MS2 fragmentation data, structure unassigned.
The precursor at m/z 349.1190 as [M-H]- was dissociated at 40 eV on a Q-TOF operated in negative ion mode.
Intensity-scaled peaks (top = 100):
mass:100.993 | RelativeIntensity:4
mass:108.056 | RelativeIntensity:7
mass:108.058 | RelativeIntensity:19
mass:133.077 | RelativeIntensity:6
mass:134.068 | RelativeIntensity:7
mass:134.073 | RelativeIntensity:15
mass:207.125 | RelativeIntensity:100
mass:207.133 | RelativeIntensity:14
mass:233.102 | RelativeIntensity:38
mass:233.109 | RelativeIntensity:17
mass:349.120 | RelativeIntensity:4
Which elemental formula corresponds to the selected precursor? C15H18ClN6O2-. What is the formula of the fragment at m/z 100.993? C3H2ClN2-. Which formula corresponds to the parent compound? C15H19ClN6O2. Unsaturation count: 9. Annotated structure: Cc1nccc(NC2COCCC2NC(=O)Cn2cc(Cl)cn2)n1.
